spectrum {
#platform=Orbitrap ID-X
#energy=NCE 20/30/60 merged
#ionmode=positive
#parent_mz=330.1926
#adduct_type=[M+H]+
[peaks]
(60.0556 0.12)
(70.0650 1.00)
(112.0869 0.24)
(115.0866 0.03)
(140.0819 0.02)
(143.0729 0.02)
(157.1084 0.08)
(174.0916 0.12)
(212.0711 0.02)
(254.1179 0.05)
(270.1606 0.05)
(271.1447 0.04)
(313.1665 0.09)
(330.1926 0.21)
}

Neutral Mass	329.1852
Formula	C17H23N5O2
Smiles	COc1cc(NC(=O)C(N)CCCN=C(N)N)cc2ccccc12
Name	H-Arg-4MbetaNA
